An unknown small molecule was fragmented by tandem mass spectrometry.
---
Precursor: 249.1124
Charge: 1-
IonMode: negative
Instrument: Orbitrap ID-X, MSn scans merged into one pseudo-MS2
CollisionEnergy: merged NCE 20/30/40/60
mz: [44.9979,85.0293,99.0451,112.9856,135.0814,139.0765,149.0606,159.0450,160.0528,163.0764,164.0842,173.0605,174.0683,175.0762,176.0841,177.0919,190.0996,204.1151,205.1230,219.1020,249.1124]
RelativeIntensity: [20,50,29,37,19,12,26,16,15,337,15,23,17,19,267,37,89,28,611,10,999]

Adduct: [M-H]-
Neutral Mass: 250.1205
Fragments: 205.1230 C13H17O2-; 176.0841 C11H12O2-; 163.0764 C10H11O2-
Formula: C14H18O4
Rdbe: 6
Smiles: Cc1c(C)c2c(c(C)c1O)CCC(C)(C(=O)O)O2
Name: Trolox
